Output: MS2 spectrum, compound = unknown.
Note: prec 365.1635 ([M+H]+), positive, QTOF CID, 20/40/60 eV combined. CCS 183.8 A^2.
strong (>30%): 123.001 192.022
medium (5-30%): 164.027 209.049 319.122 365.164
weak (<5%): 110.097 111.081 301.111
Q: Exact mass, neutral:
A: 364.1554
Q: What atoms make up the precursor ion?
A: C19H26ClN2O3+
Q: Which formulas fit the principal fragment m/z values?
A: 209.049 C10H10ClN2O+; 192.022 C10H7ClNO+; 164.027 C9H7ClN+
Q: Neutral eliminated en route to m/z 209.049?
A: C9H16O2
Q: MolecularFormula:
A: C19H25ClN2O3
Q: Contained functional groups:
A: amide, alcohol, benzene ring, indole, aryl chloride
Q: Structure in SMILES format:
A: CCOC1CC(CO)(NC(=O)c2c(Cl)c3ccccc3n2C)C1(C)C
